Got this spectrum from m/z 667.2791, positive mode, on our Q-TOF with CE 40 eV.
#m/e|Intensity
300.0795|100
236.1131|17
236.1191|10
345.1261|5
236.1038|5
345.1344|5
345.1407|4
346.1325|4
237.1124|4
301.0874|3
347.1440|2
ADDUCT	[2M+Na]+
FORMULA	C15H22N4O2S
SMILES	CC(C)n1cnc(S(=O)(=O)Nc2ccccc2CN(C)C)c1
